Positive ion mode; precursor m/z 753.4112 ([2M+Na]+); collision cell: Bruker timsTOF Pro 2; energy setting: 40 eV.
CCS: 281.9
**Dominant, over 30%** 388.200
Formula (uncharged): C22H27N3O2
Give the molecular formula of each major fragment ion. 388.200 C22H27N3NaO2+
